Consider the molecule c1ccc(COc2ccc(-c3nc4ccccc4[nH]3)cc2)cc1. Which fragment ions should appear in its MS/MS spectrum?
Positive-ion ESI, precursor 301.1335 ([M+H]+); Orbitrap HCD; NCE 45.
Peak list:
m/z:
91.054,182.084,210.079,301.134
RelativeIntensity:
18,41,100,8
ann:
C7H7+,C12H10N2+,C13H10N2O+,C20H17N2O+
